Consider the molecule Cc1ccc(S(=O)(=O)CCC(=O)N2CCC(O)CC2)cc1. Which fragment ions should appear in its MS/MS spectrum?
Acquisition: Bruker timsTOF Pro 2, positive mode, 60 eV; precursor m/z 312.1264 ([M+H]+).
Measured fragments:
Strong, >30%	77.039 [C6H5+], 84.082 [C5H10N+], 91.055 [C7H7+], 111.027 [C6H7S+], 139.022 [C7H7OS+]
Medium, 5-30%	67.055 [C5H7+], 82.066 [C5H8N+], 95.050 [C6H7O+], 102.092 [C5H12NO+], 105.034 [C7H5O+], 122.019 [C7H6S+], 138.092 [C8H12NO+]
Weak, <5%	65.039 [C5H5+], 70.996, 84.045 [C4H6NO+], 156.102 [C8H14NO2+]
